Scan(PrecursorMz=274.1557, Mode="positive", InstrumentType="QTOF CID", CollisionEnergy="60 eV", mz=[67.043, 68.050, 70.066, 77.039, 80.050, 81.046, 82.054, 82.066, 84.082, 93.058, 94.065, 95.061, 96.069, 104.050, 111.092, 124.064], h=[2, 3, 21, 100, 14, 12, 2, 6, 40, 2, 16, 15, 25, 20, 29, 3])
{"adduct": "[M+H]+", "formula": "C15H19N3O2", "smiles": "CC(=O)Nc1c(C(C)C)n(C)n(-c2ccccc2)c1=O"}
